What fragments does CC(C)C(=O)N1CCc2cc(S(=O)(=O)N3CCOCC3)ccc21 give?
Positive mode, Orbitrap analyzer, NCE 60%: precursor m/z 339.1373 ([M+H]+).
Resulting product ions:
large at m/z 118.065 [C8H8N+], 134.060, 188.107 [C12H14NO+].
medium at m/z 43.054 [C3H7+], 91.054 [C7H7+], 94.065 [C6H8N+], 119.072 [C8H9N+], 136.075.
small at m/z 71.049 [C4H7O+], 86.060 [C4H8NO+], 105.033.
